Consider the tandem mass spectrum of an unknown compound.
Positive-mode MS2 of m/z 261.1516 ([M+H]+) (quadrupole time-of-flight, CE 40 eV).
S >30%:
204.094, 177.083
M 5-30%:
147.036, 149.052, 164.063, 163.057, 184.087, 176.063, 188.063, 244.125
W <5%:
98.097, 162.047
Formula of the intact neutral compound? C14H17FN4. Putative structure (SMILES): CC1CN(c2ncnc3cccc(F)c23)CC(C)N1. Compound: 4-[(3R,5S)-3,5-dimethylpiperazin-1-yl]-5-fluoroquinazoline.
